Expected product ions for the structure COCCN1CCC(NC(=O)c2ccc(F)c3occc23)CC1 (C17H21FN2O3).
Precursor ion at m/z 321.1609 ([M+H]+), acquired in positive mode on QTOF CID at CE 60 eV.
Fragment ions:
Strong, over 30%:
107.0294 135.0246 163.0220
Weak, up to 5%:
84.0812 88.0762 110.0968 142.1235
CCS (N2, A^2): 174.4
